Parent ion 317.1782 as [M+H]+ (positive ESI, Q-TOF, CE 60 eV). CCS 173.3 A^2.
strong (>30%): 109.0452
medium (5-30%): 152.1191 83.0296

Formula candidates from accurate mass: C14H22F2N4O2 (-0.5 ppm), C17H21FN4O (+3.1 ppm), C9H25FN6O3S (+5.2 ppm), C12H27F2N2O3P (-5.7 ppm), C16H29ClN2S (-9.7 ppm); 24 CHNOPSFCl formulas within 10 ppm. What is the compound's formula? C17H21FN4O. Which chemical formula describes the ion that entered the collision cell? C17H22FN4O+. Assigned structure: CN(C)C(=O)C1c2cnn(C)c2CCN1Cc1cccc(F)c1.
